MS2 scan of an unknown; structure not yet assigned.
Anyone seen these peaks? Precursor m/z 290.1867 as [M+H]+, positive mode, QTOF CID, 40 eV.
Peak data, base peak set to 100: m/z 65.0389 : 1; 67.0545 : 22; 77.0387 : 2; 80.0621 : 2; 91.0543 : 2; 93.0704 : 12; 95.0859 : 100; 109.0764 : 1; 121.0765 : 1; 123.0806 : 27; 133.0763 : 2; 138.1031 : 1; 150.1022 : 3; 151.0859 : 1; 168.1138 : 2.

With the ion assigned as [M+H]+, the free molecule has mass 290.1867 - 1.0073 = 289.1794.
Of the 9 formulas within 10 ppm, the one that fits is C16H23N3O2 (+1.4 ppm, RDBE 7).
Interpreting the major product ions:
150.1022 C8H12N3+, loss of C8H12O2
123.0806 C8H11O+, loss of C8H13N3O
95.0859 C7H11+, loss of C9H13N3O2
93.0704 C7H9+, loss of C9H15N3O2
67.0545 C5H7+, loss of C11H17N3O2
Everything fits n1(C)cc(C2OCCC2NC(=O)C2=CCCCCC2)cn1, a C16H23N3O2 molecule.
